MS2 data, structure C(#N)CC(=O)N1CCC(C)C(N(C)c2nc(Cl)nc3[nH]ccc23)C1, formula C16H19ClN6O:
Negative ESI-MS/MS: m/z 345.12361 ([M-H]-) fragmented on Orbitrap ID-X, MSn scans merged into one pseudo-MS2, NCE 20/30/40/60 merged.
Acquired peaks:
**LARGE** 65.99779 [C3NO-] 116.02495 [C6H2N3-] 180.01992 278.11637 [C13H17ClN5-]
**MEDIUM** 130.02782 [C6H2N4-] 143.03571 [C7H3N4-] 144.04351 [C7H4N4-] 185.06970 [C9H7N5-] 254.10345 [C13H12N5O-] 345.12154 [C16H18ClN6O-]
**SMALL** 92.02504 179.01211 [C7H4ClN4-]
